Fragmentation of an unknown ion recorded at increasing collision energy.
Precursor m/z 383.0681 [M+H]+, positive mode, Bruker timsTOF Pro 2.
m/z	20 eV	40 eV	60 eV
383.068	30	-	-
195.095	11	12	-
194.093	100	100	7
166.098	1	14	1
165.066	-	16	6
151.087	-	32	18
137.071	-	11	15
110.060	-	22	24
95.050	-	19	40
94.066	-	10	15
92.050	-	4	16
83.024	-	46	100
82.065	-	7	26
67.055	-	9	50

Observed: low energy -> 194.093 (C9H12N3O2+) base peak; high energy -> 83.024 (C3H3N2O+) base peak.
1. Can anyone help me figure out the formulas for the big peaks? 194.093 C9H12N3O2+; 166.098 C8H12N3O+; 165.066 C8H9N2O2+; 151.087 C8H11N2O+; 137.071 C7H9N2O+; 110.060 C6H8NO+; 95.050 C6H7O+; 94.066 C6H8N+
2. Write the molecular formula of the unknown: C16H16Cl2N4O3
3. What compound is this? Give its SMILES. Cc1noc(C2CCCN(C(=O)C(=O)Nc3cccc(Cl)c3Cl)C2)n1
